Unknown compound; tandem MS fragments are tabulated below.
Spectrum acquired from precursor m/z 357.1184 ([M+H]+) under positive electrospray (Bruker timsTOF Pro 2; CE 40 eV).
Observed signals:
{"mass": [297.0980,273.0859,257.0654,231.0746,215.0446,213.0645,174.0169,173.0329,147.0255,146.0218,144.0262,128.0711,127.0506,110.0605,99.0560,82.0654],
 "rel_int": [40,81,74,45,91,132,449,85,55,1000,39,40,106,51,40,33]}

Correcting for [M+H]+, the parent compound comes out at 357.1184 - 1.0073 = 356.1111 Da.
Taking C15H15F3N4O3 from the 100 candidates at 10 ppm (+4.2 ppm error, RDBE 9).
MS2 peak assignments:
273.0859 C12H12F3N2O2+, loss of C3H4N2O
257.0654 C10H8F3N4O+, loss of C5H8O2
213.0645 C10H8F3N2+, loss of C5H8N2O3
174.0169 C7H3F3NO+, loss of C8H13N3O2
173.0329 C7H4F3N2+, loss of C8H12N2O3
146.0218 C6H3F3N+, loss of C9H13N3O3
127.0506 C5H7N2O2+, loss of C10H9F3N2O
Hit: (2R,6R)-2-methyl-6-(5-methyl-1,3,4-oxadiazol-2-yl)-4-[6-(trifluoromethyl)pyridine-2-carbonyl]morpholine, C15H15F3N4O3, Cc1nnc(C2CN(C(=O)c3cccc(C(F)(F)F)n3)CC(C)O2)o1
